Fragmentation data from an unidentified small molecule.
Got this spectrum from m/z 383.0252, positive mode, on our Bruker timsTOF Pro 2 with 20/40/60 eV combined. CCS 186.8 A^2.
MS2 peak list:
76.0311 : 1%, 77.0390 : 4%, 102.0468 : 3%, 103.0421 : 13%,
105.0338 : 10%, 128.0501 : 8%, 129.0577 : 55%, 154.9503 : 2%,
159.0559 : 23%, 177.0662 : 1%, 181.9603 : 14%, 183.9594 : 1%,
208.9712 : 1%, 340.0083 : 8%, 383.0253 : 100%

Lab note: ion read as [M+H]+, so M = 383.0252 - 1.0073 = 382.0179 Da.
Allowing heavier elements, C16H11BrN6O fits at +0.4 ppm (RDBE 14).
Explaining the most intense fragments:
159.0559 C9H7N2O+, loss of C7H5BrN4
77.0390 C6H5+, loss of C10H7BrN6O; phenyl
Fragment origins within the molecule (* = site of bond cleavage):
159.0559 *Cc1noc(-c2ccccc2)n1
77.0390 *c1ccccc1
Name: 5-(4-bromophenyl)-2-[(5-phenyl-1,2,4-oxadiazol-3-yl)methyl]-2H-1,2,3,4-tetrazole; Formula: C16H11BrN6O; SMILES: Brc1ccc(-c2nnn(Cc3noc(-c4ccccc4)n3)n2)cc1
